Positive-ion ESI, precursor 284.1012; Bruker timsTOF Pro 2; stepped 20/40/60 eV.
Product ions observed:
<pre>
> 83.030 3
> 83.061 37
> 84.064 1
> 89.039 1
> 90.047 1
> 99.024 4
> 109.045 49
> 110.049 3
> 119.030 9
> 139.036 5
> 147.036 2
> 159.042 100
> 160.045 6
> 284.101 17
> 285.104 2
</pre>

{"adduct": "[M+H]+", "formula": "C13H12F3N3O", "smiles": "FC(F)(F)c1cccc(CNc2nc(C3CC3)no2)c1"}
